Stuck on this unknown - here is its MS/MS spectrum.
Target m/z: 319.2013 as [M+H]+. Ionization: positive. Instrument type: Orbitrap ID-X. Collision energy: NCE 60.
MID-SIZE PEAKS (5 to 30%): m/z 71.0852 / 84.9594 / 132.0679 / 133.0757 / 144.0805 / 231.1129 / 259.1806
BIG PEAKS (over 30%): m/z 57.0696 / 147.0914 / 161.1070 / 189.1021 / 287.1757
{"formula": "C18H26N2O3", "smiles": "COCCN1C(=O)CCc2cc(NC(=O)CC(C)(C)C)ccc21", "name": "N-[1-(2-METHOXYETHYL)-2-OXO-1,2,3,4-TETRAHYDROQUINOLIN-6-YL]-3,3-DIMETHYLBUTANAMIDE"}
